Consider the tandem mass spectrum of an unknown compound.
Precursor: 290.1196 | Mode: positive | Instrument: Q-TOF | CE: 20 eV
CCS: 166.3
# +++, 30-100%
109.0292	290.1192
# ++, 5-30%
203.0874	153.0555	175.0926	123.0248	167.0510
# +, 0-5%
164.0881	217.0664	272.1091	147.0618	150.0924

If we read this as [M+H]+, the neutral should be 290.1196 - 1.0073 = 289.1123 Da.
Formula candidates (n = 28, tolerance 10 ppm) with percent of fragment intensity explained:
C16H16FNO3 +3.1 ppm, 100%
C11H17ClFN5O +6.1 ppm, 94%
C10H17FN5O2P +6.7 ppm, 100%
C9H13F2N7O2 +8.5 ppm, 100%
Fragment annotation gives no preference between C16H16FNO3 and C9H13F2N7O2; C16H16FNO3 is the formula (+3.1 ppm, RDBE 9).
Subformula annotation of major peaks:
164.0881 C10H11FN+, loss of C6H6O3
153.0555 C8H9O3+, loss of C8H8FN
123.0248 C7H4FO+, loss of C9H13NO2
Pieces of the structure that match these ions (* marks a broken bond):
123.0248 *OC(*)c1ccc(F)cc1
Identification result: 2-(4-fluorophenyl)-4-(2-methylfuran-3-carbonyl)morpholine (C16H16FNO3) with SMILES C1COC(c2ccc(F)cc2)CN1C(=O)c1ccoc1C.
